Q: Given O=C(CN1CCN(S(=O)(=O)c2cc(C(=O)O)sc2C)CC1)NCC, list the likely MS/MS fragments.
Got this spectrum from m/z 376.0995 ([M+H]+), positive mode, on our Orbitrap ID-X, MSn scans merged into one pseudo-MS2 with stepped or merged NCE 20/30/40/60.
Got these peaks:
ProductMz	Relative [%]	ion
376.0992	18	C14H22N3O5S2+
303.0468	100	C11H15N2O4S2+
155.0160	14
99.0915	14	C5H11N2+
98.0838	12	C5H10N2+
97.0760	78	C5H9N2+
97.0106	4	C5H5S+
83.0603	16	C4H7N2+
82.0525	4	C4H6N2+
70.0650	13	C4H8N+
69.0572	6	C4H7N+
68.0494	13	C4H6N+
56.0494	23	C3H6N+
55.0416	8	C3H5N+
53.0386	4	C4H5+
42.0339	4	C2H4N+
